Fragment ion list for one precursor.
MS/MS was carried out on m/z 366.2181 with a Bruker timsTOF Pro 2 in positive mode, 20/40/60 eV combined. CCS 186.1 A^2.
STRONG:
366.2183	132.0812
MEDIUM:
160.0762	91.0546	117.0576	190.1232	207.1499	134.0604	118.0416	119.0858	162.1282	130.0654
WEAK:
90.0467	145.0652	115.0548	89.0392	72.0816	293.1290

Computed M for [M+H]+: 366.2181 - 1.0073 = 365.2108
10 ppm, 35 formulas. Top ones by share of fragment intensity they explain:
C22H27N3O2 +1.4 ppm, 99%
C19H28FN3O3 -1.8 ppm, 99%
C20H32NO3P -3.2 ppm, 93%
C15H24FN9O +5.6 ppm, 99%
C19H31N3O2S -7.9 ppm, 99%
Result: C22H27N3O2 (+1.4 ppm, RDBE 11). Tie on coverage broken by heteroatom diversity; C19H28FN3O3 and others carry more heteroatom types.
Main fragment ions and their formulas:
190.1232 C12H16NO+, loss of C10H12N2O
160.0762 C10H10NO+, loss of C12H18N2O
132.0812 C9H10N+, loss of C13H18N2O2
117.0576 C8H7N+, loss of C14H21N2O2
91.0546 C7H7+, loss of C15H21N3O2; benzyl/tropylium
Suggested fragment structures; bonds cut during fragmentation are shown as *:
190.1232 *Cc1ccc(C(=O)N(CC)CC)cc1
160.0762 *C(=O)C1CCCc2cccnc21
132.0812 *C1CCCc2cccnc21
117.0576 *CCCc1cccnc1*
In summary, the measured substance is CCN(CC)C(=O)c1ccc(CNC(=O)C2CCCc3cccnc32)cc1, of composition C22H27N3O2.
